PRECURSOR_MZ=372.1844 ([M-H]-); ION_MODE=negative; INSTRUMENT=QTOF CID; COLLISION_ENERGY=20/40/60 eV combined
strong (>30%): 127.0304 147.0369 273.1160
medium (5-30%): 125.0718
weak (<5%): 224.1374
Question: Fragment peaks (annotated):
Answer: 273.1160 C14H14FN4O-, 147.0369 C8H4FN2-, 127.0304 C8H3N2-, 125.0718 C6H9N2O-
Question: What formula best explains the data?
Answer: C19H24FN5O2
Question: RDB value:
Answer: 10
Question: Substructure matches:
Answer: amide; urea; benzene ring; piperidine; aryl fluoride
Question: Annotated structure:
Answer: CC(C)(C)NC(=O)N1CCC(NC(=O)c2cc3nccnc3cc2F)CC1
